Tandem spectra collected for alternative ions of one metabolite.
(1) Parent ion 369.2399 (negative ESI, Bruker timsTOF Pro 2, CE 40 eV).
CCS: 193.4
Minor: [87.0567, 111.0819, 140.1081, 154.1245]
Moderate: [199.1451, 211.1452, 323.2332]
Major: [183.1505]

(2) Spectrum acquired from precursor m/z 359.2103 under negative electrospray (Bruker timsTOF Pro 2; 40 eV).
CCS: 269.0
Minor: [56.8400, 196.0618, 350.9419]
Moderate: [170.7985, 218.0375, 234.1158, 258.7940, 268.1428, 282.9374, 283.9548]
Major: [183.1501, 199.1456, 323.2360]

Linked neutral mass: 324.2417 from 369.2399 as [M+HCOO]-; 324.2409 from 359.2103 as [M+Cl]-
Q: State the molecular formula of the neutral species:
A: C18H32N2O3
Q: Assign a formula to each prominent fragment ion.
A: from the [M+HCOO]- precursor, 323.2332 C18H31N2O3-, 211.1452 C11H19N2O2-, 199.1451 C10H19N2O2-, 183.1505 C10H19N2O-, 140.1081 C8H14NO-
Q: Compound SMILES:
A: C(=O)(NCCNC(=O)CC1CCCCC1)C1(O)CCC(C)CC1
Q: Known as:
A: 2-cyclohexyl-N-{2-[(1-hydroxy-4-methylcyclohexyl)formamido]ethyl}acetamide
